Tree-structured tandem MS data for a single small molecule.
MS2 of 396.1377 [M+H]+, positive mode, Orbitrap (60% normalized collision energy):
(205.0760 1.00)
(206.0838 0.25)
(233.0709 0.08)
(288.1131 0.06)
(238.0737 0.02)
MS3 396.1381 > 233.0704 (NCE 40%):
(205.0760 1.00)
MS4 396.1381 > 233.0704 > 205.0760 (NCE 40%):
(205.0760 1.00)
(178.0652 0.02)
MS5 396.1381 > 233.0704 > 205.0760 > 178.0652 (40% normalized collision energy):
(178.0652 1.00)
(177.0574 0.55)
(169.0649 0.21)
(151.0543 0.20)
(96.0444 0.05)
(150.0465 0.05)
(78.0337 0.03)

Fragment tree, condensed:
C21H22N3O3S+ -(C6H13NO2S)-> C15H9N2O+ -(CO)-> C14H9N2+ -(CHN)-> C13H8N+
What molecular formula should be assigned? C21H21N3O3S. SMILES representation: O=C(NC(CCSC)C(=O)OC)c1cc(-c2ccccn2)nc2ccccc12.
